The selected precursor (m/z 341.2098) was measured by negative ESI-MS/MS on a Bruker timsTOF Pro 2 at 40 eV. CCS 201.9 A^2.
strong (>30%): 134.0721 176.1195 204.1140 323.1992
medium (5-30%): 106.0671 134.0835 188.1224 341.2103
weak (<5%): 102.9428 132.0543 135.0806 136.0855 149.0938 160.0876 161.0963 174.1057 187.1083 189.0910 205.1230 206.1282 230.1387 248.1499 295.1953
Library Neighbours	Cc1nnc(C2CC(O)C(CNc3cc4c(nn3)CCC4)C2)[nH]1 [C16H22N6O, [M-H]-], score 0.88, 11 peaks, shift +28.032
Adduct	[M-H]-
Candidate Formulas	C18H26N6O (+0.8 ppm), C17H30F4O2 (-3.3 ppm), C17H31ClN4O (-4.6 ppm), C13H26F4N6 (+4.6 ppm), C20H32F2S (-6.4 ppm); 27 CHNOPSFCl formulas within 10 ppm
Formula	C18H26N6O
Fragments	323.1992 C18H23N6-, 204.1140 C11H14N3O-, 176.1195 C10H14N3-, 134.0835 C8H10N2-, 134.0721 C7H8N3-
Groups	alcohol
Smiles	CC(C)c1nnc(C2CC(O)C(CNc3cc4c(nn3)CCC4)C2)[nH]1
